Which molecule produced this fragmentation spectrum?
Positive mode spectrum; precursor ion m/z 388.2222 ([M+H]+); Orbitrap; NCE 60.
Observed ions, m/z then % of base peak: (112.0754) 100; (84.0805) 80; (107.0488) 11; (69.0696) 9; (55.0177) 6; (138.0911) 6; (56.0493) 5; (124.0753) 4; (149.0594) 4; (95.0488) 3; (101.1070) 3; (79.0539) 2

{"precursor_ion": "C21H30N3O4+", "fragments": "138.0911 C8H12NO+, 124.0753 C7H10NO+, 112.0754 C6H10NO+, 107.0488 C7H7O+, 84.0805 C5H10N+, 69.0696 C5H9+, 56.0493 C3H6N+, 55.0177 C3H3O+", "formula": "C21H29N3O4", "smiles": "CC1(C)C(=O)NCCN1C(=O)C1CCCN(C(=O)CCOc2ccccc2)C1"}
